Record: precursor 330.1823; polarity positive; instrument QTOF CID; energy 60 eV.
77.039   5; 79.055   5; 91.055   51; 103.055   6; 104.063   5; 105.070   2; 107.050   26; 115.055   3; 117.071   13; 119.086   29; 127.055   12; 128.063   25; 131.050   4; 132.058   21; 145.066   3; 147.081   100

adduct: [M+H]+
candidate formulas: C18H23N3O3 (+3.3 ppm), C12H25F2N3O5 (-3.7 ppm), C13H29FNO5P (-5.2 ppm), C14H29ClFNO4 (-5.7 ppm), C12H24N7O2P (+6.4 ppm); 35 CHNOPSFCl formulas within 10 ppm
formula: C18H23N3O3
diagnostic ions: 107.050 = hydroxybenzyl; 91.055 = benzyl/tropylium; 77.039 = phenyl
smiles: Cc1noc(C2C(C)OCCN2CCc2ccc3c(c2)CCO3)n1
name: (2R,3S)-4-[2-(2,3-dihydro-1-benzofuran-5-yl)ethyl]-2-methyl-3-(3-methyl-1,2,4-oxadiazol-5-yl)morpholine
